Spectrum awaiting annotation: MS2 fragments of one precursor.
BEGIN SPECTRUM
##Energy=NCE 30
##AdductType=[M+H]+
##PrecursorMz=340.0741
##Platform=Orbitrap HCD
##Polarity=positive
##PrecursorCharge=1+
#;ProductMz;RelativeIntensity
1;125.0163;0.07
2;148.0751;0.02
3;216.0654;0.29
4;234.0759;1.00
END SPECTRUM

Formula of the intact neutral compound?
C17H13N3O3S
Inferred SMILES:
CCn1c(=O)c(-c2nc(-c3cccs3)no2)c(O)c2ccccc21
Compound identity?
1-ETHYL-4-HYDROXY-3-[3-(THIOPHEN-2-YL)-1,2,4-OXADIAZOL-5-YL]-1,2-DIHYDROQUINOLIN-2-ONE
